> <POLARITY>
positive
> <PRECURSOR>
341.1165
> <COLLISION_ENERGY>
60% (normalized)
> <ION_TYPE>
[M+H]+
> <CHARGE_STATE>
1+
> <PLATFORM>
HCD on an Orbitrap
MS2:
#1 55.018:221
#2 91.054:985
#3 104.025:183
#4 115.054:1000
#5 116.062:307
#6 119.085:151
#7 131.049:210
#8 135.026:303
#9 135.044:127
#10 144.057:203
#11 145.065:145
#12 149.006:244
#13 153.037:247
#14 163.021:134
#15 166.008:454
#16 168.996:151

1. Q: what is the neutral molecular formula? C15H20N2O5S
2. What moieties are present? carboxylic acid, lactam, sulfonamide, benzene ring
3. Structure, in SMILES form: CC(C)c1ccc(C(=O)O)cc1S(=O)(=O)N1CCNC(=O)CC1
